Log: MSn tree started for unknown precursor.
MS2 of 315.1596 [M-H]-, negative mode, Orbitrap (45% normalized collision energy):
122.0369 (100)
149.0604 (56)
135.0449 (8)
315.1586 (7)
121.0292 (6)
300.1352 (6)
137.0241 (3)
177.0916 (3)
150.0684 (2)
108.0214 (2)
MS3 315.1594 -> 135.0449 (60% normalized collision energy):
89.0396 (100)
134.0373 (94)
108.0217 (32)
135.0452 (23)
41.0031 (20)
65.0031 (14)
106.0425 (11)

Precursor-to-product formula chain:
C19H23O4- -(C11H16O2)-> C8H7O2-
1. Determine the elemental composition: C19H24O4
2. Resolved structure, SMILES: COc1cc(CC(C)C(C)Cc2ccc(O)c(O)c2)ccc1O
